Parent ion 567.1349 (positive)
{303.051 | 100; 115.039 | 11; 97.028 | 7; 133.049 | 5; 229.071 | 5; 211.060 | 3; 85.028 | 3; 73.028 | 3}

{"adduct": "[M+H]+", "neutral_mass": "566.1272", "formula": "C25H26O15", "fragments": "303.051 C15H11O7+; 115.039 C5H7O3+; 97.028 C5H5O2+", "rdbe": "13", "class": "Flavonoid glycosides", "np_class": "Shikimates and Phenylpropanoids; Flavonoids", "smiles": "O=c1c(OC2OC(CO)C(O)C2OC2OCC(O)C(O)C2O)c(-c2ccc(O)c(O)c2)oc2cc(O)cc(O)c12", "name": "Quercetin 3-xylosyl-(1->2)-alpha-L-arabinofuranoside", "reported_from": "Persoonia gunnii, Cenarrhenes nitida, Bellendena montana, Andromeda polifolia", "instrument": "Orbitrap ID-X", "collision_energy": "15% (normalized)"}
